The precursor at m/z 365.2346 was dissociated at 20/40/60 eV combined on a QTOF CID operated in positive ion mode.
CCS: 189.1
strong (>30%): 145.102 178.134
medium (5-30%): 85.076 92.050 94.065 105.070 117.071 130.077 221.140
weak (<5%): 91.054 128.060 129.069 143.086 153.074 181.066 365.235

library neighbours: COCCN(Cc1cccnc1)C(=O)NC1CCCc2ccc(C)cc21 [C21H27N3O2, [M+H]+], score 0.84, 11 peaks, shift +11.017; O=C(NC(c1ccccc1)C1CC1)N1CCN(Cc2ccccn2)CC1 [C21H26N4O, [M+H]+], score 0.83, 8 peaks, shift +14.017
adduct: [M+H]+
formula: C22H28N4O
fragments: 221.140 C11H17N4O+; 178.134 C10H16N3+; 145.102 C11H13+; 130.077 C10H10+; 105.070 C8H9+; 94.065 C6H8N+; 92.050 C6H6N+; 85.076 C4H9N2+
smiles: Cc1ccc2c(c1)C(NC(=O)N1CCN(Cc3cccnc3)CC1)CCC2
